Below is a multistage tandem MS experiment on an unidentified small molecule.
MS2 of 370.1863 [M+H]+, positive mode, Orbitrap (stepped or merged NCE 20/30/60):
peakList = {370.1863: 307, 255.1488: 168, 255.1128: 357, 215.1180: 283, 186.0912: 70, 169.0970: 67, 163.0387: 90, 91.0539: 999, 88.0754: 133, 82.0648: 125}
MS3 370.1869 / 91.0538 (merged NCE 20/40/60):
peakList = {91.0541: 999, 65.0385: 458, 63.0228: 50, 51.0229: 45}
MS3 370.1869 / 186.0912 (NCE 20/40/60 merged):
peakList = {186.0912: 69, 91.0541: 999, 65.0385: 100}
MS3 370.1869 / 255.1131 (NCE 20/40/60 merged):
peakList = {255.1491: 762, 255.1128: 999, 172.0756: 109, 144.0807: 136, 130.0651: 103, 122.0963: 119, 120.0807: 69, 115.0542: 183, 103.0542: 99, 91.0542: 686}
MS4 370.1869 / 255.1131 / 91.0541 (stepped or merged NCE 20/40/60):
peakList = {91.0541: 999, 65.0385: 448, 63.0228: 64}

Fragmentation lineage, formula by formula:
C19H24N5O3+, minus C12H17N5O3 gives C7H7+
C19H24N5O3+, minus C7H12N4O2 gives C12H12NO+
Formula: C19H23N5O3
Smiles: O=C1CC(Cn2cc(C(=O)N3CCOCC3)nn2)CN1Cc1ccccc1
